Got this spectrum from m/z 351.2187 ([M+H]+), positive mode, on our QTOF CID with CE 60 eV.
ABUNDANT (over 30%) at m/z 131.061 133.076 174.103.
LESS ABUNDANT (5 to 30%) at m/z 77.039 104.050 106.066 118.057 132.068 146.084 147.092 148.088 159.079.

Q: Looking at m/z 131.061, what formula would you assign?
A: C8H7N2+
Q: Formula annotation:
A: C21H26N4O
Q: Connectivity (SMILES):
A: Cc1cc(C)c(C#N)c(N(C)CC2OCCN(C)C2c2ccccc2)n1
